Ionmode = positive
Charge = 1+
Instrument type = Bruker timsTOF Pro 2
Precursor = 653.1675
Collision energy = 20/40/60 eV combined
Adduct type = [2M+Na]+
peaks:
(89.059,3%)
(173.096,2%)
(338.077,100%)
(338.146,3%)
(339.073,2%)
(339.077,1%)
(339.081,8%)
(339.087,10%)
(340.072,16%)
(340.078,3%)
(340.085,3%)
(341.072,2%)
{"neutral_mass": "315.0887", "formula": "C15H14ClN5O", "precursor_ion": "C30H28Cl2N10NaO2+", "groups": "amide, benzene ring, imidazole, pyrazole, aryl chloride", "smiles": "O=C(NCCn1ccnc1)c1cc(-c2ccccc2Cl)[nH]n1"}
